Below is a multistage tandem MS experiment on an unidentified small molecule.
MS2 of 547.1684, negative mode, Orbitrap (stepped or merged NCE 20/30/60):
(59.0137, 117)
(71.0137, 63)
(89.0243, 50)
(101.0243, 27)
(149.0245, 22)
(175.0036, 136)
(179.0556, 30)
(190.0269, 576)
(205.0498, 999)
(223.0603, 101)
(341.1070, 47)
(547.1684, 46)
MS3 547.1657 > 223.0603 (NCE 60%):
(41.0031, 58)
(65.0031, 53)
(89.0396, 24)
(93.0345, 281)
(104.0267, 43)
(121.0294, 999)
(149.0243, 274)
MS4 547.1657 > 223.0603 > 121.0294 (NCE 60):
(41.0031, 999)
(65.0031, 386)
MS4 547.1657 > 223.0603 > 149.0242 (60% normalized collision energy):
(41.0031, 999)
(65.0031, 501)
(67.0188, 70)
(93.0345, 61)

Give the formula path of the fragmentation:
C23H31O15- -(C12H20O10)-> C11H11O5- -(C4H6O3)-> C7H5O2-
adduct: [M-H]-
formula: C23H32O15
smiles: COc1cc(C=CC(=O)OC2C(O)C(CO)OC2(CO)OC2OC(CO)C(O)C(O)C2O)cc(OC)c1O
name: Sibiricose A6
main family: Polygalaceae
